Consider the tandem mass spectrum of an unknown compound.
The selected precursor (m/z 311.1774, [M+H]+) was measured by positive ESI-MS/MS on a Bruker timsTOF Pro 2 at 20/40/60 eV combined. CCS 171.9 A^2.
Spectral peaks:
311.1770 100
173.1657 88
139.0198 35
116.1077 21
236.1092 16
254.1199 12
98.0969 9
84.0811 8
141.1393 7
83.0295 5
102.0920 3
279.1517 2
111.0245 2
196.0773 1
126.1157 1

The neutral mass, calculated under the [M+H]+ assumption, is 311.1774 - 1.0073 = 310.1701 Da.
Accurate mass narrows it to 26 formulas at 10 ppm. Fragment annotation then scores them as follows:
C16H23FN2O3 +2.7 ppm, 100%
C11H24ClFN6O +5.5 ppm, 97%
C10H24FN6O2P +6.1 ppm, 83%
Tied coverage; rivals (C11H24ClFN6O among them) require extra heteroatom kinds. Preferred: C16H23FN2O3, +2.7 ppm, RDBE 6.
My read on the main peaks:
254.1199 C13H17FNO3+, loss of C3H7N
236.1092 C13H15FNO2+, loss of C3H9NO
173.1657 C9H21N2O+, loss of C7H3FO2
139.0198 C7H4FO2+, loss of C9H20N2O
116.1077 C6H14NO+, loss of C10H10FNO2
Parts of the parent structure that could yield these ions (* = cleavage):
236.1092 *C(C)CN(CC(*)C)C(=O)c1c(O)cccc1F
173.1657 *N1CC(C)N(CCOC)C(C)C1
139.0198 *C(=O)c1c(O)cccc1F
Identified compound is 3-fluoro-2-[4-(2-methoxyethyl)-3,5-dimethylpiperazine-1-carbonyl]phenol; C16H23FN2O3; COCCN1C(C)CN(C(=O)c2c(O)cccc2F)CC1C
WARNING: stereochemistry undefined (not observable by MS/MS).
